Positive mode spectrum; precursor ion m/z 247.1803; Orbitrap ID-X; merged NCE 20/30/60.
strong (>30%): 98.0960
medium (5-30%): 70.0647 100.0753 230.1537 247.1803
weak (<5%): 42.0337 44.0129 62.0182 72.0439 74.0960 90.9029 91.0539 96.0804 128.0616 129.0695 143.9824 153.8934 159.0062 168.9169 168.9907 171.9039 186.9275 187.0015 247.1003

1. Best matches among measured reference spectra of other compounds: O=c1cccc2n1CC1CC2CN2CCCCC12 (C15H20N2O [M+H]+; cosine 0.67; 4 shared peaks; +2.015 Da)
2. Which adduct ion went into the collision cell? [M+H]+
3. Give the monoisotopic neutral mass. 246.1732
4. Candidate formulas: C15H22N2O (-0.8 ppm)
5. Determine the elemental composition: C15H22N2O
6. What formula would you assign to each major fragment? 230.1537 C15H20NO+, 100.0753 C5H10NO+, 98.0960 C6H12N+, 70.0647 C4H8N+
7. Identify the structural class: Piperidinecarboxylic acids and derivatives
8. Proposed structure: Cc1cccc(C)c1NC(=O)C1CCCCN1C
9. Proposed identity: mepivacaine
